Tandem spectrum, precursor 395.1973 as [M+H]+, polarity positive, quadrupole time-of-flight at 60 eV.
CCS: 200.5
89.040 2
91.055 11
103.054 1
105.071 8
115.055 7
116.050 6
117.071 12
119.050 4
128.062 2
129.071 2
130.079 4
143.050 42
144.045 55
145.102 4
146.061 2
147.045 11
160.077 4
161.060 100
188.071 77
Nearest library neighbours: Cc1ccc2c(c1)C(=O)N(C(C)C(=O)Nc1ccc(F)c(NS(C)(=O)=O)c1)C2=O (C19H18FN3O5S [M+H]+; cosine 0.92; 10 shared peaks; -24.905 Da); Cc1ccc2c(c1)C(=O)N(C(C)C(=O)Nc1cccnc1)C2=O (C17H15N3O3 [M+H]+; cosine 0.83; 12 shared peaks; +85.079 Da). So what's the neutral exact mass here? 394.1893. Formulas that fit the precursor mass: C23H26N2O4 (+1.9 ppm), C16H23FN8O3 (+5.9 ppm), C28H26O2 (-8.3 ppm), C19H36ClO2PS (+9.7 ppm), C19H30N4OS2 (+9.9 ppm); 90 CHNOPSFCl formulas within 10 ppm. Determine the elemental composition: C23H26N2O4. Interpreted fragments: 188.071 C11H10NO2+; 147.045 C9H7O2+; 144.045 C9H6NO+; 143.050 C10H7O+; 117.071 C9H9+; 115.055 C9H7+; 105.071 C8H9+; 91.055 C7H7+. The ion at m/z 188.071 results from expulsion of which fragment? C12H17NO2. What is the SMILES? Cc1ccc2c(c1)C(=O)N(C(C)C(=O)NCC(CC(C)O)c1ccccc1)C2=O.
